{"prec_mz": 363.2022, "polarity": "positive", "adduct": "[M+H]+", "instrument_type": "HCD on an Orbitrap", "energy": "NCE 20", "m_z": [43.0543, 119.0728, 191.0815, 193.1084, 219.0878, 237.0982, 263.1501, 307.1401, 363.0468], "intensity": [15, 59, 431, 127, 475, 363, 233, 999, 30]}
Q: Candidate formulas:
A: C13H27ClN8O2 (+1.0 ppm), C18H26N4O4 (-1.3 ppm), C17H30O8 (+2.4 ppm), C11H26N10O2S (-3.2 ppm); 21 CHNOPSFCl formulas within 5 ppm
Q: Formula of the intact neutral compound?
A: C18H26N4O4
Q: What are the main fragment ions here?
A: 307.1401 C14H19N4O4+, 219.0878 C10H11N4O2+, 191.0815 C10H11N2O2+
Q: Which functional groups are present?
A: amide, carbamate, pyridine
Q: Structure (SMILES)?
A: CC(C)C(=O)Nc1ncccc1C(=O)NC1CN(C(=O)OC(C)(C)C)C1
